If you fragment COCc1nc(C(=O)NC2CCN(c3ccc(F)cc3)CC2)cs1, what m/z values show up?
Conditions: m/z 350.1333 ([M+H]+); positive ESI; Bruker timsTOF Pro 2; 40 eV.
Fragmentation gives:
small peaks [≤ 5 %]: 136.0560 141.0123 155.0280 163.0799 | mid-size peaks [5–30 %]: 122.0408 124.0565 150.0722 156.0124 176.0879 | big peaks [> 30 %]: 178.1035
Collision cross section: 184.6
